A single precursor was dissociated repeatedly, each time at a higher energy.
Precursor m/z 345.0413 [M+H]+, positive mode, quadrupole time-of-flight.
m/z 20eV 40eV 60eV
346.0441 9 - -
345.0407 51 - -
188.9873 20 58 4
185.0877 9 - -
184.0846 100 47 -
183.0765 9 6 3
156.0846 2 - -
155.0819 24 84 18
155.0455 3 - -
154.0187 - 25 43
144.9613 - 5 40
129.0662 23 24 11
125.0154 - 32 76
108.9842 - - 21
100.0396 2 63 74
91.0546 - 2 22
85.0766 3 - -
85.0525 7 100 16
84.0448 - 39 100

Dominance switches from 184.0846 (C8H12N2O3+) to 84.0448 (C4H6NO+) across the collision energy range.
Fragments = 188.9873 C8H7Cl2O+; 184.0846 C8H12N2O3+; 155.0819 C7H11N2O2+; 144.9613 C6H3Cl2+; 129.0662 C5H9N2O2+; 125.0154 C7H6Cl+; 108.9842 C6H2Cl+; 100.0396 C4H6NO2+
Formula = C14H14Cl2N2O4
Smiles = CC(Oc1ccc(Cl)cc1Cl)C(=O)N1CC2(CNC(=O)O2)C1
